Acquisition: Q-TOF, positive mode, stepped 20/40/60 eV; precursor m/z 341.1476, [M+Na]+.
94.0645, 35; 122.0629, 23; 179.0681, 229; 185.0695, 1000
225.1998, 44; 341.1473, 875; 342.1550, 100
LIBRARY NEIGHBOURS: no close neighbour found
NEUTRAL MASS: 318.1580
CANDIDATE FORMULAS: C17H28ClFS (-0.2 ppm), C17H22N2O4 (+1.3 ppm), C20H21F3 (-3.6 ppm), C11H24F2N2O6 (-5.9 ppm), C10H19FN8O3 (+6.2 ppm); 33 CHNOPSFCl formulas within 10 ppm
FORMULA: C17H22N2O4
FRAGMENTS: 185.0695 C9H10N2NaO+; 179.0681 C8H12NaO3+
SMILES: N(C(=O)CC(CC)(CC)C(=O)O)c1cc(C#N)ccc1OCC
